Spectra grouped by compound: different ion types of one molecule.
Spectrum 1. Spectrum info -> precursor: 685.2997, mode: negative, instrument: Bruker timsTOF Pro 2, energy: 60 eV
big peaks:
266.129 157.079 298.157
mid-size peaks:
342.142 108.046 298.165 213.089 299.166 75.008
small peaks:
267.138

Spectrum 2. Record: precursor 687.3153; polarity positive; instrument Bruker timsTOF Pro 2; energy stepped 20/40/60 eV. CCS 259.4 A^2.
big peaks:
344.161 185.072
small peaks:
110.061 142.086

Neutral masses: 343.1535 from 685.2997 as [2M-H]-, 343.1540 from 687.3153 as [2M+H]+.
Formula: C18H21N3O4
Fragments: from the [2M-H]- precursor, 298.157 C17H20N3O2-, 266.129 C16H16N3O-, 157.079 C10H9N2-, 108.046 C6H6NO-
Smiles: COCC1(C(=O)O)CCN(C(=O)c2ccc3nc(C)c(C)nc3c2)C1
Name: 1-(2,3-dimethylquinoxaline-6-carbonyl)-3-(methoxymethyl)pyrrolidine-3-carboxylic acid
